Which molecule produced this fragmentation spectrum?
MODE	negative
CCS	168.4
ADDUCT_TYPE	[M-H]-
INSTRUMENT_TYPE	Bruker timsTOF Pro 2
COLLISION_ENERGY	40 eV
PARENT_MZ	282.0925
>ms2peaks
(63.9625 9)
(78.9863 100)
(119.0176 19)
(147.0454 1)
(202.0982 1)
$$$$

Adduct [M-H]- -> M = 282.0925 + 1.0073 = 283.0998 Da
29 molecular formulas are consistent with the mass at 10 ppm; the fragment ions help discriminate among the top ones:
C9H18FN3O4S -1.5 ppm, 99%
C12H17N3O3S +2.5 ppm, 100%
C10H22NO4PS -3.3 ppm, 99%
C11H22ClNO3S -3.9 ppm, 99%
Fragment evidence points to C12H17N3O3S; deviation +2.5 ppm, 6 rings plus double bonds.
Annotated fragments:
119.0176 C4H7O2S-, loss of C8H9N3O
78.9863 CH3O2S-, loss of C11H13N3O
63.9625 O2S-, loss of C12H16N3O
Best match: CC(C)c1ncc(NC(=O)C2(S(C)(=O)=O)CC2)cn1 [C12H17N3O3S]
